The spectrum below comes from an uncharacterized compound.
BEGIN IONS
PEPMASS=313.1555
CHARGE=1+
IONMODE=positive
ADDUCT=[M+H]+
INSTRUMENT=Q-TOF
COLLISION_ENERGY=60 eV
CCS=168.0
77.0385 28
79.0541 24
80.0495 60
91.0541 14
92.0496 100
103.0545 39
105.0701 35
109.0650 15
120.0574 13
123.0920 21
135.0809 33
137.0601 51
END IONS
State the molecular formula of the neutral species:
C18H20N2O3
Deduced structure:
COc1ccc2c(c1)OCC(C(=O)N(C)Cc1ccccn1)C2
